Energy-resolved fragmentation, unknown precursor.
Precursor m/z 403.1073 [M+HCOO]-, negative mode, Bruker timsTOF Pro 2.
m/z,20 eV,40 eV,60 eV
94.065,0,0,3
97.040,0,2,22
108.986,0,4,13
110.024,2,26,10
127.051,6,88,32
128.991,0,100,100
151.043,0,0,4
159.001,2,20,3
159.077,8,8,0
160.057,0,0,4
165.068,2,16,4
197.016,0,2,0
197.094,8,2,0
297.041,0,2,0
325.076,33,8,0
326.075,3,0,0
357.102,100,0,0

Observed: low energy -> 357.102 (C16H19ClFN2O4-) base peak; high energy -> 128.991 (C6H3ClF-) base peak.
- MS2 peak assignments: 357.102 C16H19ClFN2O4-; 325.076 C15H15ClFN2O3-; 159.001 C10H4Cl-; 128.991 C6H3ClF-; 127.051 C5H7N2O2-; 110.024 C5H4NO2-; 108.986 C6H2Cl-; 97.040 C4H5N2O-
- what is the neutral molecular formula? C16H20ClFN2O4
- Compound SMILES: COC(=O)CNC(=O)C(C)NC1CCOC1c1ccc(Cl)c(F)c1
- What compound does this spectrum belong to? rac-methyl 2-(2-{[(2R,3S)-2-(4-chloro-3-fluorophenyl)oxolan-3-yl]amino}propanamido)acetate
